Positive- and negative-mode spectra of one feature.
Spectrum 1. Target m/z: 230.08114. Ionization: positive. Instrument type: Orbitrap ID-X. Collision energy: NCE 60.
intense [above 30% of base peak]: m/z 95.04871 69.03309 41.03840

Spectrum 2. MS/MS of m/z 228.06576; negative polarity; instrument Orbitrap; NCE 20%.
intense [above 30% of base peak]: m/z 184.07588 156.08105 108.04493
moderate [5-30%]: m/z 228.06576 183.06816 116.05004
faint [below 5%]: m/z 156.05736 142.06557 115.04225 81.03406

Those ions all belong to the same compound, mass 229.0739 from 230.08114 as [M+H]+; 229.0730 from 228.06576 as [M-H]-.
Q: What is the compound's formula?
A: C13H11NO3
Q: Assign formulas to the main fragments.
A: from the [M+H]+ precursor, 41.03840 C3H5+
Q: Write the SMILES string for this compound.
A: O=C(O)c1c(-c2ccccc2)noc1C1CC1
